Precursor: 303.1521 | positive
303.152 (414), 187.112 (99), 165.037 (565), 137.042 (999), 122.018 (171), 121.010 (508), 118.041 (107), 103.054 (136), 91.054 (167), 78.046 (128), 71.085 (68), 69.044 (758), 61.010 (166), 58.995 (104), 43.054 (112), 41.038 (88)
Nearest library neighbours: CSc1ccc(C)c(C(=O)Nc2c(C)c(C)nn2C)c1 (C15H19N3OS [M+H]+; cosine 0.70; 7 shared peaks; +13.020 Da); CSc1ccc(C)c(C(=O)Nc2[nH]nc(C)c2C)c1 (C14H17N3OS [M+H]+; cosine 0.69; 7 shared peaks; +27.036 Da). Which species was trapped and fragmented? [M+H]+. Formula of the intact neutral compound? C17H22N2OS. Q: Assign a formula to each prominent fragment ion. 165.037 C9H9OS+, 137.042 C8H9S+, 69.044 C3H5N2+. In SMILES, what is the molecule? CCCCCOc1ccccc1C(=CSC)n1ccnc1. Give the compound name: Neticonazole. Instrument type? Orbitrap ID-X, MSn scans merged into one pseudo-MS2. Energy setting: stepped or merged NCE 20/30/40/60.
